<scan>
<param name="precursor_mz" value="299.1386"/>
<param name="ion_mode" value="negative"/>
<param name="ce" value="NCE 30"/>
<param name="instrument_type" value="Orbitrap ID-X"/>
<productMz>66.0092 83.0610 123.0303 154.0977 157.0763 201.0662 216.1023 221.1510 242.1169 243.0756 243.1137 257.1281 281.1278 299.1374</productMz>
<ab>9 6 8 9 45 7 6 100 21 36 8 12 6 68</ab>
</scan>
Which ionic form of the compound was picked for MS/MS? [M-H]-. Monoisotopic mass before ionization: 300.1465. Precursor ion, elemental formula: C12H20ClN6O-. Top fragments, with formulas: 281.1278 C12H18ClN6-; 257.1281 C10H18ClN6-; 243.0756 C8H12ClN6O-; 242.1169 C10H17ClN5-; 221.1510 C10H17N6-; 83.0610 C4H7N2-. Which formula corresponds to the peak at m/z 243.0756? C8H12ClN6O-. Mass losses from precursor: H2O (water) to 281.1278, C2H2O (ketene) to 257.1281, C4H8 (butene) to 243.0756. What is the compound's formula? C12H21ClN6O. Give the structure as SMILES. CCCCN(NC(C)=O)c1nc(Cl)nc(NC(C)C)n1. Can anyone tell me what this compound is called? Acetic acid N'-butyl-N'-(4-chloro-6-isopropylamino-[1,3,5]triazin-2-yl)-hydrazide.
